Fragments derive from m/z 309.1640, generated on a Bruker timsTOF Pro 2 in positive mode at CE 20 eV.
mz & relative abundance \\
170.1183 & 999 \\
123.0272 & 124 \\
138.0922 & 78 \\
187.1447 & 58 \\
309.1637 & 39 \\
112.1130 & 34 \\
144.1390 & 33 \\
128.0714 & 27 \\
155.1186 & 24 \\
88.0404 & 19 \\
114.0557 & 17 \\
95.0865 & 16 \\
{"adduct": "[M+H]+", "neutral_mass": "308.1558", "precursor_ion": "C16H25N2O2S+", "formula": "C16H24N2O2S", "groups": "methoxy; urea; piperidine; thiophene", "smiles": "C(=O)(NC1CC1c1ccsc1)N1CCC(OC)C(C)(C)C1"}
